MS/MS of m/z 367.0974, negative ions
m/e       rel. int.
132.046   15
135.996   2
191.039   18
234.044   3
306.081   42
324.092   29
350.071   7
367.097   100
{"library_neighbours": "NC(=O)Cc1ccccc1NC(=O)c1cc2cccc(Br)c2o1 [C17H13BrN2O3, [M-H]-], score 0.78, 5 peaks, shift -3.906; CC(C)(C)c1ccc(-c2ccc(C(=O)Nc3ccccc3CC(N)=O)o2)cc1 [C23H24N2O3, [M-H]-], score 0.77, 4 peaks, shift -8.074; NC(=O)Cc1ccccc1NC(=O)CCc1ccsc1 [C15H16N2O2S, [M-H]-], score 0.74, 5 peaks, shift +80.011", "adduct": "[M-H]-", "formula": "C19H17ClN4O2", "smiles": "Cc1c(C(=O)Nc2ccccc2CC(N)=O)n[nH]c1-c1ccc(Cl)cc1", "instrument": "Bruker timsTOF Pro 2", "collision_energy": "stepped 20/40/60 eV", "ccs": "190.4"}
